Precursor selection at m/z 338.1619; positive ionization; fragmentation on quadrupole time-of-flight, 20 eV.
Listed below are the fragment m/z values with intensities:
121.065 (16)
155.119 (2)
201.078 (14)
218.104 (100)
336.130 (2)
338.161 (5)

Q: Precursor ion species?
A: [M+H]+
Q: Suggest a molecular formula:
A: C18H19N5O2
Q: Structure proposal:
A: CC(NC(=O)Nc1ccn(Cc2ccccn2)n1)c1cccc(O)c1
